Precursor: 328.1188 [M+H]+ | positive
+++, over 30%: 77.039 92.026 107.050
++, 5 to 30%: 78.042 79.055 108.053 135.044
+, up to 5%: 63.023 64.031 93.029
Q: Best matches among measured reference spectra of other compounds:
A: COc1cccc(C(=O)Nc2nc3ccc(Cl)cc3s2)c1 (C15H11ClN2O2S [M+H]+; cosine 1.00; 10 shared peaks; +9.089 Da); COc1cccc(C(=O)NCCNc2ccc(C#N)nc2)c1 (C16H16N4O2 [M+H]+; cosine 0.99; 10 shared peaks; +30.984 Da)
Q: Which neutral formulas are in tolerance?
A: C19H21NS2 (-0.1 ppm), C14H13F4N5 (+2.5 ppm), C18H17NO5 (+2.6 ppm), C16H22FNOS2 (-3.5 ppm), C10H22ClN5O3S (-5.1 ppm); 49 CHNOPSFCl formulas within 10 ppm
Q: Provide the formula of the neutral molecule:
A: C18H17NO5
Q: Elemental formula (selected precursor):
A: C18H18NO5+
Q: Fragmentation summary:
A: 135.044 C8H7O2+, 107.050 C7H7O+, 92.026 C6H4O+, 79.055 C6H7+, 77.039 C6H5+
Q: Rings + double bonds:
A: 11
Q: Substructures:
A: ester; amide; methoxy; benzene ring
Q: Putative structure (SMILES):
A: COC(=O)C1CN(C(=O)c2cccc(OC)c2)c2ccccc2O1
Q: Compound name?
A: methyl 4-(3-methoxybenzoyl)-3,4-dihydro-2H-1,4-benzoxazine-2-carboxylate
Q: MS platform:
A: Bruker timsTOF Pro 2
Q: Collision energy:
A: 60 eV
Q: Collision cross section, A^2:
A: 170.0
